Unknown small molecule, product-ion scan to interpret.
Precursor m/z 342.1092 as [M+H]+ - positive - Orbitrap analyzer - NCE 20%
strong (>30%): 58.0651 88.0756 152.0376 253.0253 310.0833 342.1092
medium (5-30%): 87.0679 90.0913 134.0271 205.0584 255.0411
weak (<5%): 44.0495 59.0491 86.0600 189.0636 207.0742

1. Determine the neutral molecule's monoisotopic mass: 341.1021
2. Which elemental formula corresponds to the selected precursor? C12H19F3N3O3S+
3. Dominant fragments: 310.0833 C11H15F3N3O2S+; 253.0253 C8H8F3N2O2S+; 152.0376 C4H10NO3S+; 88.0756 C4H10NO+; 58.0651 C3H8N+
4. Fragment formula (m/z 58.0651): C3H8N+
5. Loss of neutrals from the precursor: CH4O (methanol) to 310.0833
6. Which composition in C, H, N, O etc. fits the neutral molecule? C12H18F3N3O3S
7. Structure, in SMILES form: O(C)CCN(C)S(=O)(=O)c1cnc(NCC)c(C(F)(F)F)c1
